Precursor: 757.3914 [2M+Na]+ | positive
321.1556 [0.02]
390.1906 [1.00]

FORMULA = C20H25N5O2
RDBE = 11
INSTRUMENT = Bruker timsTOF Pro 2
COLLISION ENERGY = 60 eV
CCS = 264.3
